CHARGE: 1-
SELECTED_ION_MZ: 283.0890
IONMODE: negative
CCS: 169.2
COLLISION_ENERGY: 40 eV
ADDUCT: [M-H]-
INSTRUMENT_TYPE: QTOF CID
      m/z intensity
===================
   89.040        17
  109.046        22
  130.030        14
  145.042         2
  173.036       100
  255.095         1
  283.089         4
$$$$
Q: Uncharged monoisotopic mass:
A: 284.0961
Q: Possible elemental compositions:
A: C16H13FN2O2 (+0.6 ppm), C11H16N4O3S (+6.9 ppm), C11H19F2O4P (-9.2 ppm), C12H19ClF2O3 (-9.9 ppm); 32 CHNOPSFCl formulas within 10 ppm
Q: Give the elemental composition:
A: C16H13FN2O2
Q: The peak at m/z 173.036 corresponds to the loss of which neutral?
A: C7H7F
Q: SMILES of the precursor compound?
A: Cc1ccc(C(=O)Nc2ccc3c(c2)CC(=O)N3)cc1F
Q: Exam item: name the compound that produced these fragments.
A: 3-fluoro-4-methyl-N-(2-oxo-2,3-dihydro-1H-indol-5-yl)benzamide
